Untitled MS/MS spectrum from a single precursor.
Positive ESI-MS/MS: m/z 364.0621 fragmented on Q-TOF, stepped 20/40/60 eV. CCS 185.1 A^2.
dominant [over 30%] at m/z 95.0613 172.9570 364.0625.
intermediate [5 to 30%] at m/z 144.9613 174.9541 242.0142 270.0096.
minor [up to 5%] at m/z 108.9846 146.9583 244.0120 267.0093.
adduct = [M+H]+
formula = C17H15Cl2N3O2
smiles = C1CC(C(=O)Nc2ccncc2)N(C(=O)c2cc(Cl)ccc2Cl)C1
